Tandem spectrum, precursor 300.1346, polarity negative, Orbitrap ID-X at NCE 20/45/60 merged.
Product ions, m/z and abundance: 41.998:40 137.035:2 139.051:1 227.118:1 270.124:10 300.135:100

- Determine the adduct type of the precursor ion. [M-H]-
- Which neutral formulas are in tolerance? C11H20ClN7O (+0.3 ppm), C13H23ClF3NO (-0.5 ppm), C16H19N3O3 (-2.5 ppm), C16H22ClF2N (+3.3 ppm), C8H21ClFN7O2 (-3.5 ppm); 14 CHNOPSFCl formulas within 5 ppm
- What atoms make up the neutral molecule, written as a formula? C16H19N3O3
- Fragmentation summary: 270.124 C15H16N3O2-; 41.998 CNO-
- Precursor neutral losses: CH2O (formaldehyde) to 270.124
- Ring/double-bond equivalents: 9
- Candidate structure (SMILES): O=c1cc(C2CCN(CC(O)c3ccccc3)C2)[nH]c(=O)[nH]1
